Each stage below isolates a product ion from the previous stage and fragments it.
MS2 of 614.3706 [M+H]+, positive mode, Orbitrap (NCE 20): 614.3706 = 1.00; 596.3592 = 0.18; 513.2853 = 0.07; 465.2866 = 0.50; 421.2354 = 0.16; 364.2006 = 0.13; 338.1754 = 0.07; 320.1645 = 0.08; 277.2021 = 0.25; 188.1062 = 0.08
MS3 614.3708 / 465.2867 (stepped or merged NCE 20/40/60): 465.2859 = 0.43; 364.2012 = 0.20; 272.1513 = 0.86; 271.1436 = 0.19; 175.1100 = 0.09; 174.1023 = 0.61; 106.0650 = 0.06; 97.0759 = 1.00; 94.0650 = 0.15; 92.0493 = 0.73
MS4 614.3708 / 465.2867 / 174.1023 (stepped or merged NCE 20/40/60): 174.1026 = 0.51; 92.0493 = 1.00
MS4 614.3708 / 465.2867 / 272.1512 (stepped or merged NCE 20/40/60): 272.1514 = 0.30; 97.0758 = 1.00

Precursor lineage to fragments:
C36H48N5O4+, minus C9H11NO gives C27H37N4O3+, minus C17H25NO3 gives C10H12N3+
C36H48N5O4+, minus C9H11NO gives C27H37N4O3+, minus C11H17N2O gives C16H20N2O2+
Formula: C36H47N5O4
Smiles: CC(C)(C)NC(=O)C1CN(Cc2cccnc2)CCN1CC(O)CC(Cc1ccccc1)C(=O)NC1c2ccccc2CC1O
Name: indinavir
